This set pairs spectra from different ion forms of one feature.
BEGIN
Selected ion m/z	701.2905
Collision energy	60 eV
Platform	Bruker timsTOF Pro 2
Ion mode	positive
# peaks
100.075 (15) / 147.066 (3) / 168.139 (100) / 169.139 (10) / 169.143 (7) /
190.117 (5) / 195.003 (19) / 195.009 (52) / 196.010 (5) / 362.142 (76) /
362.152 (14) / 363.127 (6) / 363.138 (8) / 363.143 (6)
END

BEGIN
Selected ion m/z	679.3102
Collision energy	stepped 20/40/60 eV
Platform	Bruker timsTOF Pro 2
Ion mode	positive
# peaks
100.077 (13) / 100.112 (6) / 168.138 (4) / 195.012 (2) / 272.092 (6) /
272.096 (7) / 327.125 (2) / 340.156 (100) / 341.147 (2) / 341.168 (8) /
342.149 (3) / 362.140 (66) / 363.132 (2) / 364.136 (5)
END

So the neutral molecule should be 339.1506 from 701.2905 as [2M+Na]+; 339.1515 from 679.3102 as [2M+H]+.
Q: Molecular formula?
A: C17H25NO4S
Q: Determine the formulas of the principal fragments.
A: from the [2M+Na]+ precursor, 195.009 C7H8NaO3S+, 168.139 C10H18NO+, 100.075 C5H10NO+
Q: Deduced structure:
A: CS(=O)(=O)c1ccc(OCCCC(=O)N(C)C(C)C2CC2)cc1
Q: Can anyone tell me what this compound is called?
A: N-(1-cyclopropylethyl)-4-(4-methanesulfonylphenoxy)-N-methylbutanamide
